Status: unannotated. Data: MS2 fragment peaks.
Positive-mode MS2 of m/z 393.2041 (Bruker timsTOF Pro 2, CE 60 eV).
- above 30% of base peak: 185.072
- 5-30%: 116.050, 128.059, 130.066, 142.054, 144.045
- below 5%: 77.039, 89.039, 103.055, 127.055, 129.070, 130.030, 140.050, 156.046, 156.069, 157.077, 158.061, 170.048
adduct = [M+H]+
neutral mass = 392.1961
fragments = 185.072 C11H9N2O+, 142.054 C9H6N2+
formula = C21H24N6O2
rdbe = 13
groups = amide, benzene ring, piperazine, pyrazole, pyrimidine
smiles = CCOc1ccnc(N2CCN(C(=O)c3cn(C)nc3-c3ccccc3)CC2)n1
